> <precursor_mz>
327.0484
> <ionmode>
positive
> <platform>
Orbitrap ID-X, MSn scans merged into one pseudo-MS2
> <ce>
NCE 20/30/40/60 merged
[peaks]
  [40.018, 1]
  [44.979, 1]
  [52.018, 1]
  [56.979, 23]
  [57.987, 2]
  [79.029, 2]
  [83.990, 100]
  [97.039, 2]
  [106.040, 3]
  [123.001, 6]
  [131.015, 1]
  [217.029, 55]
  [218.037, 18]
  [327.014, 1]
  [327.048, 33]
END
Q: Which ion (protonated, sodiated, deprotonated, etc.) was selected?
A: [M+H]+
Q: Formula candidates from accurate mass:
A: C14H10N6S2 (+0.9 ppm), C9H14N2O9S (-2.7 ppm), C13H11F5O2S (+3.5 ppm); 55 CHNOPSFCl formulas within 5 ppm
Q: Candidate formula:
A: C14H10N6S2
Q: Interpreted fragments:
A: 218.037 C8H6N6S+, 217.029 C8H5N6S+
Q: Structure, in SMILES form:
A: c1ccc(SCc2nnc3sc(-c4cnccn4)nn23)cc1
